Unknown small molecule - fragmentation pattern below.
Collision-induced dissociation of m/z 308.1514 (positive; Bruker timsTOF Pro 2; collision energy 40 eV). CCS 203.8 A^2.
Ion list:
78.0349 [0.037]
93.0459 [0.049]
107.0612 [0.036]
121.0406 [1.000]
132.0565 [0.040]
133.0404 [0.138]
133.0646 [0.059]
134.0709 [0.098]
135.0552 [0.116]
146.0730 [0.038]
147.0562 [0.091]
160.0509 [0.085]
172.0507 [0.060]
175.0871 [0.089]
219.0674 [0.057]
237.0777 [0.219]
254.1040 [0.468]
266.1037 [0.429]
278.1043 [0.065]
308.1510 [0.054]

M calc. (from [M+H]+): 308.1514 - 1.0073 = 307.1441 Da
Note: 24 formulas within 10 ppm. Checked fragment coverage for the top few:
C11H22ClF4N3 +0.9 ppm, 65%
C9H19ClFN9 +1.7 ppm, 94%
C17H17N5O +2.6 ppm, 100%
C15H22N3O2P -2.7 ppm, 100%
C16H22ClN3O -3.3 ppm, 98%
Coverage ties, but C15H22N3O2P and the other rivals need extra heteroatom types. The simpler C17H17N5O is right (+2.6 ppm; RDBE 12).
Explaining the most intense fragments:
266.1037 C14H12N5O+, loss of C3H6
254.1040 C13H12N5O+, loss of C4H6
237.0777 C13H9N4O+, loss of C4H9N
135.0552 C7H7N2O+, loss of C10H11N3
134.0709 C7H8N3+, loss of C10H10N2O
133.0404 C7H5N2O+, loss of C10H13N3
121.0406 C6H5N2O+, loss of C11H13N3
Here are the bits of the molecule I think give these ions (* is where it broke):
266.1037 *CNc1ccc(C(=O)Nc2ccc3nc[nH]c3c2)cn1
254.1040 *Nc1ccc(C(=O)Nc2ccc3nc[nH]c3c2)cn1
237.0777 *c1ccc(C(=O)Nc2ccc3nc[nH]c3c2)cn1
135.0552 *CNc1ccc(C(*)=O)cn1
Our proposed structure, O=C(Nc1ccc2nc[nH]c2c1)c1ccc(NCC2CC2)nc1, matches the formula C17H17N5O.
